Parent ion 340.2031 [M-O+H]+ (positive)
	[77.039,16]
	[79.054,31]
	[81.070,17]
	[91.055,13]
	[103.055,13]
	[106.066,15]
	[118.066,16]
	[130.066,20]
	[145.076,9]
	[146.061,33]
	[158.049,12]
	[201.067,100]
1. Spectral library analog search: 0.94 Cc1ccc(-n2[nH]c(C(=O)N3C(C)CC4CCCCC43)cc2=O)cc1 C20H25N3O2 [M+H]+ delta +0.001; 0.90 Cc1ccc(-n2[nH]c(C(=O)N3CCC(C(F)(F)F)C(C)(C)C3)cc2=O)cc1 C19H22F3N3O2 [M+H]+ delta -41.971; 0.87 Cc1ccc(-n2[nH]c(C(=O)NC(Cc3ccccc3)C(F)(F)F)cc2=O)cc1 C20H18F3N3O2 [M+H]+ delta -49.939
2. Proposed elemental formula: C20H25N3O3
3. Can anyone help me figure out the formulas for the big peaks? 201.067 C11H9N2O2+, 146.061 C9H8NO+, 79.054 C6H7+
4. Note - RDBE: 10
5. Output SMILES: CCc1ccccc1OCC(=O)NC1CCC(Oc2cnccn2)CC1
6. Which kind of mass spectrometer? Bruker timsTOF Pro 2
7. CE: 60 eV
8. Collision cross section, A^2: 186.7
